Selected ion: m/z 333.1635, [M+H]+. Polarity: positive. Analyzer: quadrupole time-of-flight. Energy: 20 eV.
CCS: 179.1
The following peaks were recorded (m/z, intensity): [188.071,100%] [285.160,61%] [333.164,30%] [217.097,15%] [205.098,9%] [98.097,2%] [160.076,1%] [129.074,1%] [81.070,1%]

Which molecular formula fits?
C18H24N2O2S
Give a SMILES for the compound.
CSC1CCCCN(C(=O)c2cccc(N3CCCC3=O)c2)C1
